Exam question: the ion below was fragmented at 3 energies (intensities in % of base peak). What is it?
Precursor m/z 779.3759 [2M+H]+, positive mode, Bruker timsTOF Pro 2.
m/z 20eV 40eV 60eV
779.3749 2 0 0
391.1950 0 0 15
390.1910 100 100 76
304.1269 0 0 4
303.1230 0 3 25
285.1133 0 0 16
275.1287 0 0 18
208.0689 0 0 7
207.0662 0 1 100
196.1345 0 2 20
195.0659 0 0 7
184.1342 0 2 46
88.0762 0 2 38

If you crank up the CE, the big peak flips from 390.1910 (C21H28NO6+) to 207.0662 (C11H11O4+).
{"fragments": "390.1910 C21H28NO6+, 303.1230 C17H19O5+, 285.1133 C17H17O4+, 275.1287 C16H19O4+, 207.0662 C11H11O4+, 196.1345 C11H18NO2+, 184.1342 C10H18NO2+, 88.0762 C4H10NO+", "formula": "C21H27NO6", "smiles": "COc1c(C)c2c(c(O)c1CC=C(C)CCC(=O)N1CC(C)(O)C1)C(=O)OC2"}
